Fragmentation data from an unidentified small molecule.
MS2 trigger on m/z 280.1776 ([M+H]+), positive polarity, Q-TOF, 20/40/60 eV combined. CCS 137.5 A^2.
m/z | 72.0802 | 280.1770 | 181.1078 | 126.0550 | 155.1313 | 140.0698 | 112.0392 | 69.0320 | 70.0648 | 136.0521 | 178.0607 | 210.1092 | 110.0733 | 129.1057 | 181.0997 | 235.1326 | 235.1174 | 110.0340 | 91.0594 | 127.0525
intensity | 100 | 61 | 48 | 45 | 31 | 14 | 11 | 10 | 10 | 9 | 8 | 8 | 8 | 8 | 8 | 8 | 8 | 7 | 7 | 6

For [M+H]+ the neutral molecule weighs 280.1776 - 1.0073 = 279.1703.
Tolerance 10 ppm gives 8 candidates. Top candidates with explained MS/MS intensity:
C13H21N5O2 +2.9 ppm, 92%
C8H22ClN9 +5.9 ppm, 65%
C12H25NO6 +7.7 ppm, 57%
Since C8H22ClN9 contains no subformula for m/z 110.0733, and C13H21N5O2 yields C5H8N3+, the latter is preferred.
With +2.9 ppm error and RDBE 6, C13H21N5O2 fits the fragments better than the alternatives.
What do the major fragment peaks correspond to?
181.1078 C8H13N4O+, loss of C5H9NO
126.0550 C6H8NO2+, loss of C7H14N4
112.0392 C5H6NO2+, loss of C8H16N4
72.0802 C4H10N+, loss of C9H12N4O2
69.0320 C4H5O+, loss of C9H17N5O
Structural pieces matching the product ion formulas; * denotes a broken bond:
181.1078 *C(=O)Nc1ccn(CCN(C)C)n1
126.0550 *C(=O)C1(C(=O)NC)CC1
72.0802 *CCN(C)C
On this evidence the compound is N1-{1-[2-(dimethylamino)ethyl]-1H-pyrazol-3-yl}-N'1-methylcyclopropane-1,1-dicarboxamide (C13H21N5O2), SMILES CNC(=O)C1(C(=O)Nc2ccn(CCN(C)C)n2)CC1.
